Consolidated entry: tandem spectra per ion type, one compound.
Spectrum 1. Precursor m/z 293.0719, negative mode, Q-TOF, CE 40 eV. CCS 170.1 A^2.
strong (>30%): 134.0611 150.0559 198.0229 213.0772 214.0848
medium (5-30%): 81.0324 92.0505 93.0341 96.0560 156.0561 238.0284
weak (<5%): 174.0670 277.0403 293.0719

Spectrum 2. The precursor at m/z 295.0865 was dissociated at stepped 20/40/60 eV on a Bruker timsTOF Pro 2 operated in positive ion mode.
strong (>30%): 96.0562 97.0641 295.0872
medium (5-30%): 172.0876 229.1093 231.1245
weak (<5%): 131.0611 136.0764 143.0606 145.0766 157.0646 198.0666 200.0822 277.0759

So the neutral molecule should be 294.0792 from 293.0719 as [M-H]-, 294.0792 from 295.0865 as [M+H]+.
formula	C12H14N4O3S
fragments	from the [M-H]- precursor, 277.0403 C11H9N4O3S-; 198.0229 C8H8NO3S-; 134.0611 C8H8NO-; 96.0560 C4H6N3-; 92.0505 C6H6N-
smiles	CNC(=O)c1ccc(S(=O)(=O)Nc2ccn(C)n2)cc1
